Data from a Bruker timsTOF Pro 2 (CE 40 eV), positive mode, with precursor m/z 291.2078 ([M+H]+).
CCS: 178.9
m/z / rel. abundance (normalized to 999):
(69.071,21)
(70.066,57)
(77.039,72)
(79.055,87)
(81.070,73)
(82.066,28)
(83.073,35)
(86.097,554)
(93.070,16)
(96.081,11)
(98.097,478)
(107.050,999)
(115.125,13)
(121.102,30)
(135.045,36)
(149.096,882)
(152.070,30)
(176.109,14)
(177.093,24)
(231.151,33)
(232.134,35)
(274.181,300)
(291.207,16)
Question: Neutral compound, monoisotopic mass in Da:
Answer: 290.1994
Question: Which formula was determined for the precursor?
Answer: C17H27N2O2+
Question: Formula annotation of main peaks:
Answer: 274.181 C17H24NO2+, 149.096 C10H13O+, 107.050 C7H7O+, 98.097 C6H12N+, 86.097 C5H12N+, 81.070 C6H9+, 79.055 C6H7+, 77.039 C6H5+
Question: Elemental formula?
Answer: C17H26N2O2
Question: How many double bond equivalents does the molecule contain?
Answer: 6
Question: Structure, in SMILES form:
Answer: CC1(C)NCCC1NC(=O)Cc1cccc(OC(C)C)c1
